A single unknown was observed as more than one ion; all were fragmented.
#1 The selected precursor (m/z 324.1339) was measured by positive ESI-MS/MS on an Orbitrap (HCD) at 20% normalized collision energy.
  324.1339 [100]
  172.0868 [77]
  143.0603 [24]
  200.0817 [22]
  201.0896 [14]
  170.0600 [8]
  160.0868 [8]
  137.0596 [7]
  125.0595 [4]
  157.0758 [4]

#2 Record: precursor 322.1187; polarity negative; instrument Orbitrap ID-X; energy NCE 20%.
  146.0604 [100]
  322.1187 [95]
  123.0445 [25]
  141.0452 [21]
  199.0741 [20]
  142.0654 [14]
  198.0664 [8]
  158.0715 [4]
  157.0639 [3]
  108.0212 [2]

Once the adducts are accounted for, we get 323.1266 from 324.1339 as [M+H]+; 323.1260 from 322.1187 as [M-H]-.
Question: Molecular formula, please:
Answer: C18H17N3O3
Question: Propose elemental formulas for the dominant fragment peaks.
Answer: from the [M+H]+ precursor, 201.0896 C11H11N3O+; 200.0817 C11H10N3O+; 172.0868 C10H10N3+; 160.0868 C9H10N3+; 143.0603 C9H7N2+
Question: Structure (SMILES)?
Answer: COc1ccccc1OCC(=O)NN=Cc1c[nH]c2ccccc12
Question: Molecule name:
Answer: N'-[(E)-1H-indol-3-ylmethylidene]-2-(2-methoxyphenoxy)acetohydrazide
